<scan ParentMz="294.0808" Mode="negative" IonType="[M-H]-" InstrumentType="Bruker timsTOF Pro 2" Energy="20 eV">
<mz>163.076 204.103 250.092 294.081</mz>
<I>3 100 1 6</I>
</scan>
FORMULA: C14H17NO4S
SMILES: COCc1ccc(C(=O)NC2(C(=O)O)CCSC2)cc1
NAME: 3-[4-(methoxymethyl)benzamido]thiolane-3-carboxylic acid
